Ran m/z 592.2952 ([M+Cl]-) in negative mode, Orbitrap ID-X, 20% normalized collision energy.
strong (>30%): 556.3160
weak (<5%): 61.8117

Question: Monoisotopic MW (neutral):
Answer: 557.3254
Question: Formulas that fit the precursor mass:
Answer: C34H43N3O4 (+0.8 ppm), C26H44F5N3O4 (+1.1 ppm), C22H43F4N9OS (+1.9 ppm), C22H47N5O11 (-2.5 ppm), C29H49FNO6P (-4.2 ppm); 93 CHNOPSFCl formulas within 5 ppm
Question: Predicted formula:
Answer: C34H43N3O4
Question: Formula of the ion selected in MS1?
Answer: C34H43ClN3O4-
Question: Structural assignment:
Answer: Cc1cc(CCCC(CC(=O)NO)C(=O)NC(C(=O)NC(C)c2ccccc2)C(C)(C)C)ccc1-c1ccccc1
